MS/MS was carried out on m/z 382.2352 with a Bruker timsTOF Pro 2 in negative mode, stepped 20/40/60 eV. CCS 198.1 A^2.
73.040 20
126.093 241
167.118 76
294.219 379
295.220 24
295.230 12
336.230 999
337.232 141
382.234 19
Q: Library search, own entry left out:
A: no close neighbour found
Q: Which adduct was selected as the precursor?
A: [M+HCOO]-
Q: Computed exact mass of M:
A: 337.2365
Q: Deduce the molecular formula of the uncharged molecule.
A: C18H31N3O3
Q: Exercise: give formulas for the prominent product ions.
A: 336.230 C18H30N3O3-; 294.219 C16H28N3O2-; 167.118 C9H15N2O-; 126.093 C7H12NO-
Q: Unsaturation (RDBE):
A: 5
Q: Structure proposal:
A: C(NC(=O)CNC(C)=O)C1CCC(NC(=O)CC2CCCC2)CC1
